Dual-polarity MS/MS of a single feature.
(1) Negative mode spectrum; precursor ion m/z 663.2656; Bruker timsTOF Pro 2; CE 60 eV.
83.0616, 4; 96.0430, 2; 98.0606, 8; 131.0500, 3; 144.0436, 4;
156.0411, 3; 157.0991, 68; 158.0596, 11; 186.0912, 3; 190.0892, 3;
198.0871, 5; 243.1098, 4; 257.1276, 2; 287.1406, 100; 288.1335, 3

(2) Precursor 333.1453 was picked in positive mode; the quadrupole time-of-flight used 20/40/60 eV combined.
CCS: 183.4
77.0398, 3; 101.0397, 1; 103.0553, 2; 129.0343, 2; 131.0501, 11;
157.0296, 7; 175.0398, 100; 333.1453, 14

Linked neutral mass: 332.1364 from 663.2656 as [2M-H]-, 332.1380 from 333.1453 as [M+H]+
FORMULA: C17H20N2O5
FRAGMENTS: from the [2M-H]- precursor, 287.1406 C16H19N2O3-, 158.0596 C10H8NO-, 157.0991 C7H13N2O2-, 144.0436 C9H6NO-, 98.0606 C5H8NO-
SMILES: CC(=O)NCC1CN(Cc2ccc3oc(C(=O)O)cc3c2)CCO1
